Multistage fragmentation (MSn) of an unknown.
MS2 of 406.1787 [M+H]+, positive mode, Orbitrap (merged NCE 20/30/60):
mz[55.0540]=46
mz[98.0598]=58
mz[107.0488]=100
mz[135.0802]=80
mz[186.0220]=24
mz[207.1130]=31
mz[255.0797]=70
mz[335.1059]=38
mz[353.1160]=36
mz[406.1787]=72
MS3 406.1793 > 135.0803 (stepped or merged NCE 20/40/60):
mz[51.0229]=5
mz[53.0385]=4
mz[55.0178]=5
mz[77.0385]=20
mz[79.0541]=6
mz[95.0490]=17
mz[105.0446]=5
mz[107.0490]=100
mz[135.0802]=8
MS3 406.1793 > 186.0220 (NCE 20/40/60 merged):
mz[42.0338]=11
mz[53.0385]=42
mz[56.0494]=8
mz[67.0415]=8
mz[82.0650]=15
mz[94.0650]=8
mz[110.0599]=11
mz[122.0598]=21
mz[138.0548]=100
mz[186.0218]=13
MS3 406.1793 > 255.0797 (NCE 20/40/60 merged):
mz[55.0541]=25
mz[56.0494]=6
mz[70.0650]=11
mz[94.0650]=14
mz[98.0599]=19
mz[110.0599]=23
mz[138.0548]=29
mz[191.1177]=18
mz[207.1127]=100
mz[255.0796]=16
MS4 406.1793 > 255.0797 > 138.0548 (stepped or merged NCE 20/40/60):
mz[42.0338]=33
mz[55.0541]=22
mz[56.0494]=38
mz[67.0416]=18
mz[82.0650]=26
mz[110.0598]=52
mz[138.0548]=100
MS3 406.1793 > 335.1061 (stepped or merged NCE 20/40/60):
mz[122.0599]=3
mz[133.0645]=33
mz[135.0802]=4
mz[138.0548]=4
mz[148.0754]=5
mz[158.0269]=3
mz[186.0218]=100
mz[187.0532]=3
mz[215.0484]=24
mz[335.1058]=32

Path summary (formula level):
C20H28N3O4S+ -(C11H17N3O3S)-> C9H11O+
C20H28N3O4S+ -(C13H20N2O)-> C7H8NO3S+
C20H28N3O4S+ -(C9H13NO)-> C11H15N2O3S+
C20H28N3O4S+ -(C4H9N)-> C16H19N2O4S+
Formula: C20H27N3O4S
Smiles: C1CCCN1C(=O)c1cc(S(=O)(=O)NCc2ccc(OCC)cc2)c(C)n1C
Name: N-[(4-ETHOXYPHENYL)METHYL]-1,2-DIMETHYL-5-(PYRROLIDINE-1-CARBONYL)-1H-PYRROLE-3-SULFONAMIDE
